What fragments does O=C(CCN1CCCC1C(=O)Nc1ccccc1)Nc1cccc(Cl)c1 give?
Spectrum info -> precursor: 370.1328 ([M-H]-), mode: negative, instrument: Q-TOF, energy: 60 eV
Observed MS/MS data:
92.0509 ... 1.00 <C6H6N->; 126.0121 ... 0.06 <C6H5ClN->; 161.0714 ... 0.06 <C9H9N2O->; 187.0874 ... 0.02 <C11H11N2O->; 189.1037 ... 0.12 <C11H13N2O->
CCS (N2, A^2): 190.0
